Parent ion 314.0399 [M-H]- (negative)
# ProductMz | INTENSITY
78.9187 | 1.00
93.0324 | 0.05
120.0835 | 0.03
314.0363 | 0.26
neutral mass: 315.0470
formula: C13H18BrNO3
fragments: 78.9187 Br-
diagnostic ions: 78.9187 = bromide
groups: carboxylic acid, tertiary amine, piperidine, furan, aryl bromide
smiles: CCC1(C(=O)O)CCN(Cc2ccc(Br)o2)CC1
instrument: Bruker timsTOF Pro 2
collision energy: 40 eV
ccs: 170.6
